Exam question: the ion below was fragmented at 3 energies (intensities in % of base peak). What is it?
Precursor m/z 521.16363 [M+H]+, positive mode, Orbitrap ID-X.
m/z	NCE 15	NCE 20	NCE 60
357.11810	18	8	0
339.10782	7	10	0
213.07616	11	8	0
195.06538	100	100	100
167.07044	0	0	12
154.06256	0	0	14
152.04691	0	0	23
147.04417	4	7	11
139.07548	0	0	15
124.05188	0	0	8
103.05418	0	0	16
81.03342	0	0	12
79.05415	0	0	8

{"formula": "C25H28O12", "class": "Tannins / Hydrolyzable tannins", "smiles": "COc1cc(C(=O)OCC2OC(Oc3ccccc3C=CC(=O)O)C(O)C(O)C2O)cc(OC)c1OC"}
